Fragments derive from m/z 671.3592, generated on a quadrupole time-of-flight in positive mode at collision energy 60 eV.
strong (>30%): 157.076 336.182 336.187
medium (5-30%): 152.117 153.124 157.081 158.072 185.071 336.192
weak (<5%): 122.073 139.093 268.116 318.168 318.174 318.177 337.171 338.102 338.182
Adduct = [2M+H]+
Formula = C19H21N5O
Fragments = 336.182 C19H22N5O+, 185.071 C11H9N2O+, 158.072 C9H8N3+, 157.076 C10H9N2+, 152.117 C8H14N3+
Smiles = O=C(Cc1ccc(-n2cccn2)cc1)Nc1cc(C2CCCC2)[nH]n1
